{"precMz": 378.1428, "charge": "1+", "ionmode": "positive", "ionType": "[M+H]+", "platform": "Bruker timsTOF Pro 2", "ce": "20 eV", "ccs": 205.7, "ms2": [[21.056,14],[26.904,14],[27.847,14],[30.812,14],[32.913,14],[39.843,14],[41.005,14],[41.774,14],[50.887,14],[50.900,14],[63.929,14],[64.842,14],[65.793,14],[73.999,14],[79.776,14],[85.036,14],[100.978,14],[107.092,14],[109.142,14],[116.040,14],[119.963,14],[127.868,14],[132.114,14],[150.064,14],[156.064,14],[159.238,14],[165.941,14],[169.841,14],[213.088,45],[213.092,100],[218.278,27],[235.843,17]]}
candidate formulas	C19H18F3N3O2 (+1.1 ppm), C19H21F2N3OS (-4.8 ppm), C11H23ClF3N7S (-5.6 ppm), C10H22ClF2N7O4 (-9.2 ppm); 104 CHNOPSFCl formulas within 10 ppm
formula	C19H18F3N3O2
smiles	FC(F)(F)c1cccc(C(NCc2nc(-c3ccco3)no2)C2CCC2)c1
